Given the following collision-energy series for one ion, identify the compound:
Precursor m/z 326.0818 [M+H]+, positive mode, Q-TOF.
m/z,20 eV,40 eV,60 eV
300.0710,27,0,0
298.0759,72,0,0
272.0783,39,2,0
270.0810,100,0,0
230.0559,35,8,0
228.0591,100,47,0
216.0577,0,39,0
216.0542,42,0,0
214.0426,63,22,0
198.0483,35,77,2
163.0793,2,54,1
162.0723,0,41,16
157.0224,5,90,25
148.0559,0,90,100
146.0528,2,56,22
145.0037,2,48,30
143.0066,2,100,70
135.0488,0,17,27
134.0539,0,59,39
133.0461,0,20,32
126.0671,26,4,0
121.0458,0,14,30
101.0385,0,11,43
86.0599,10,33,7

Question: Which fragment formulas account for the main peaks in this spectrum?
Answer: 228.0591 C11H12ClFNO+; 214.0426 C10H10ClFNO+; 198.0483 C10H10ClFN+; 163.0793 C10H10FN+; 162.0723 C10H9FN+; 157.0224 C8H7ClF+; 148.0559 C9H7FN+; 146.0528 C10H7F+
Question: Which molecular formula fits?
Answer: C13H13ClFN5O2
Question: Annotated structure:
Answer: O=C(Cn1cnnn1)N1CCOC(c2ccc(F)c(Cl)c2)C1
Question: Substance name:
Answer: 1-[2-(3-chloro-4-fluorophenyl)morpholin-4-yl]-2-(1H-1,2,3,4-tetrazol-1-yl)ethan-1-one
